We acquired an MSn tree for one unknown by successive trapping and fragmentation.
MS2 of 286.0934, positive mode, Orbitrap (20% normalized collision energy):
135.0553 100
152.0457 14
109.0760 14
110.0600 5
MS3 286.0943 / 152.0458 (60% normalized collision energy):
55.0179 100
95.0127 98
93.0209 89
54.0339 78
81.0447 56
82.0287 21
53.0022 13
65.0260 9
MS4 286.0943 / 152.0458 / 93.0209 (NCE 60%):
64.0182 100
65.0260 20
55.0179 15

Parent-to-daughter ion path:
C13H12N5O3+, minus C7H6N2O gives C6H6N3O2+
Adduct	[M+H]+
Formula	C13H11N5O3
Smiles	O=C(NCc1ccccn1)Nc1nnc(-c2ccco2)o1
